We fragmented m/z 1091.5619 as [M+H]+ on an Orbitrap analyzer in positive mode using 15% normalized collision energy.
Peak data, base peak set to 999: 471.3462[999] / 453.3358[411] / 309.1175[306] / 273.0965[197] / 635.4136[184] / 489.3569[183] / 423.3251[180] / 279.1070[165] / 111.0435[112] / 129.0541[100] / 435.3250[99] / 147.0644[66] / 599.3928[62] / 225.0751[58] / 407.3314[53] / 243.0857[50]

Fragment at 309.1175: C12H21O9+. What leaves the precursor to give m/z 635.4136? C17H28O14. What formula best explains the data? C53H86O23. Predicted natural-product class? Terpenoids / Triterpenoids / Oleanane triterpenoids. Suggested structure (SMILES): CC1OC(OC2C(OC(=O)C34CCC(C)(C)CC3C3=CCC5C6(C)CC(O)C(OC7OC(CO)C(O)C(O)C7O)C(C)(CO)C6CCC5(C)C3(C)CC4)OC(CO)C(O)C2O)C(O)C(O)C1OC1OCC(O)C(O)C1O. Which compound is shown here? Polygalasaponin F. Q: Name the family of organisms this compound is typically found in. Polygalaceae.
